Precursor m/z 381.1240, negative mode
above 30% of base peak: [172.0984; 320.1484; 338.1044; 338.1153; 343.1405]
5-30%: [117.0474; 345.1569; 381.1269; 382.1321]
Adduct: [M-H]-
Formula: C19H19ClN6O
Fragments: 338.1153 C18H17ClN5-, 320.1484 C18H18N5O-, 172.0984 C11H12N2-
Smiles: O=C(NCc1nnnn1-c1ccccc1)C1CNCC1c1ccc(Cl)cc1
Instrument: Bruker timsTOF Pro 2
Collision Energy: 20 eV
Ccs: 204.4
